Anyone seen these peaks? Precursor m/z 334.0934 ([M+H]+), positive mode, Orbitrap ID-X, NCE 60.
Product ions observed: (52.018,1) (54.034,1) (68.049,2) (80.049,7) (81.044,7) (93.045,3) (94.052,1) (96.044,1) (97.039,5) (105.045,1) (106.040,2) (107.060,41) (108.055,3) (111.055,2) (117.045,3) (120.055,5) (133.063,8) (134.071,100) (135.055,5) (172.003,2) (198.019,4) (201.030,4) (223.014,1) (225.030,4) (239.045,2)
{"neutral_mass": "333.0860", "fragments": "225.030 C10H7F2N2S+; 201.030 C8H7F2N2S+; 198.019 C9H6F2NS+; 134.071 C7H8N3+; 133.063 C7H7N3+; 120.055 C6H6N3+; 107.060 C6H7N2+; 81.044 C4H5N2+", "formula": "C15H13F2N5S", "smiles": "CN(c1nc2c(F)cc(F)cc2s1)C1CN(c2cnccn2)C1"}
